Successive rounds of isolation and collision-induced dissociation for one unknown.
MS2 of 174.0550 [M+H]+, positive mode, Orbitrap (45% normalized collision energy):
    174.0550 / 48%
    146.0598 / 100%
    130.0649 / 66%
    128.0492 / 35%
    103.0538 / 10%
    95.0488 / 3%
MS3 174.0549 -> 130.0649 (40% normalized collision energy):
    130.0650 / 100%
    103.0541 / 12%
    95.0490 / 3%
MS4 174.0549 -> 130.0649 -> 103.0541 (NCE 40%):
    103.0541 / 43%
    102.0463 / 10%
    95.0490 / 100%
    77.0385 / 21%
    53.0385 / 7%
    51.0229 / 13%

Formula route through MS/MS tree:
C10H8NO2+ -(CO2)-> C9H8N+ -(CHN)-> C8H7+
{"formula": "C10H7NO2", "name": "Quinoline-3-carboxylic acid", "smiles": "c1nc2ccccc2cc1C(=O)O"}
